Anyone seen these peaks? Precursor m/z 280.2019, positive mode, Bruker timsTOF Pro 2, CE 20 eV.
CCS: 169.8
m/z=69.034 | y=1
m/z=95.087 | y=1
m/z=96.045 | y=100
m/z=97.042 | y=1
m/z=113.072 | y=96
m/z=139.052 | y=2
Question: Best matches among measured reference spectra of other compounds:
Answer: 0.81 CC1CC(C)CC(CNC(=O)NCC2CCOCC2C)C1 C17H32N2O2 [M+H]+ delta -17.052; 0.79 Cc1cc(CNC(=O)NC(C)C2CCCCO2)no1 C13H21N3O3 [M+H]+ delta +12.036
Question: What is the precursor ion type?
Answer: [M+H]+
Question: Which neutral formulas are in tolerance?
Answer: C15H25N3O2 (-0.2 ppm), C8H25N9S (-2.6 ppm), C8H22FN9O (+5.3 ppm); 9 CHNOPSFCl formulas within 10 ppm
Question: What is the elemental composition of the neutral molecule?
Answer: C15H25N3O2
Question: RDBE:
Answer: 5
Question: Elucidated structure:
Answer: Cc1ocnc1CNC(=O)NC1CCCCC1C(C)C
Question: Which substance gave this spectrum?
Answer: 3-[(5-methyl-1,3-oxazol-4-yl)methyl]-1-[2-(propan-2-yl)cyclohexyl]urea
